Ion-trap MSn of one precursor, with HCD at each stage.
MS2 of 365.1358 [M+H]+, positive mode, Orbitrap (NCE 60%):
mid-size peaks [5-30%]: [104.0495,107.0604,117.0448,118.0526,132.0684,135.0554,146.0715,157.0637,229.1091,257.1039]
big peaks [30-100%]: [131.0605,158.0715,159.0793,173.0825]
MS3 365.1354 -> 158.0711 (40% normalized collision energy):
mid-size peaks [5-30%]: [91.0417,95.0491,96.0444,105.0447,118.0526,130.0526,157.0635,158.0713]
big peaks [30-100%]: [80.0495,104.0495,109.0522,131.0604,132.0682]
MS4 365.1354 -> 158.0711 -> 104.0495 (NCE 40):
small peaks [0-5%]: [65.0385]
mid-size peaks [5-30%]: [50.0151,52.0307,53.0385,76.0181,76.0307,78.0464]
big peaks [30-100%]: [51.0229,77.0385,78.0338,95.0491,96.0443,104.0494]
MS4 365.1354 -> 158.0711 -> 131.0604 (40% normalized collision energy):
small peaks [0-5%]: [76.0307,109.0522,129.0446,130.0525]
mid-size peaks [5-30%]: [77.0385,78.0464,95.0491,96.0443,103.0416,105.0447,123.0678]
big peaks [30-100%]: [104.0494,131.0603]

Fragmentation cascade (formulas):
C18H17N6O3+ -(C9H9N3O3)-> C9H8N3+ -(C2H2N2)-> C7H6N+
C18H17N6O3+ -(C9H9N3O3)-> C9H8N3+ -(CHN)-> C8H7N2+
- Candidate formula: C18H16N6O3
- SMILES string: O=C(CCc1nc(-c2ccco2)no1)NCc1ccnc(-n2ccnc2)c1
